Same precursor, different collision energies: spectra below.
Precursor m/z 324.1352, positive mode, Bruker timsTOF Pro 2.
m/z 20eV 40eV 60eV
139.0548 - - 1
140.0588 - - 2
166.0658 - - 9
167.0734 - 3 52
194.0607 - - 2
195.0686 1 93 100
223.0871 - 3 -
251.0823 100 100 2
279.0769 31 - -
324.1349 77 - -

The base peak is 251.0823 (C15H11N2O2+) when the collision energy is low and 195.0686 (C13H9NO+) when it is high.
{"adduct": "[M+H]+", "fragments": "279.0769 C16H11N2O3+; 251.0823 C15H11N2O2+; 195.0686 C13H9NO+; 167.0734 C12H9N+", "formula": "C18H17N3O3", "smiles": "CN(C)C(=O)CNC(=O)c1cc(-c2ccco2)nc2ccccc12"}
